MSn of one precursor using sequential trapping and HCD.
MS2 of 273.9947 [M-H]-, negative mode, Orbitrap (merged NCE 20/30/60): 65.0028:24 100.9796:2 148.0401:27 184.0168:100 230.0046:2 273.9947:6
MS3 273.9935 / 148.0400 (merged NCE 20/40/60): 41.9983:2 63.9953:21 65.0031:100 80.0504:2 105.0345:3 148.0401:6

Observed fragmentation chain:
C10H9ClNO4S-, minus C2H3ClO2S gives C8H6NO2-
FORMULA	C10H10ClNO4S
SMILES	C1SCCC1(NC(=O)c1ccc(Cl)o1)C(=O)O
